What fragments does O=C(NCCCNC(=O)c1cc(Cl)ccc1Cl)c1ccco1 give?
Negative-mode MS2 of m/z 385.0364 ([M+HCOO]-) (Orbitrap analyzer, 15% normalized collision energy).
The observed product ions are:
339.032 Th, 100 "C15H13Cl2N2O3-" / 193.062 Th, 11 "C9H9N2O3-" / 44.998 Th, 9 / 41.998 Th, 3 "CNO-"
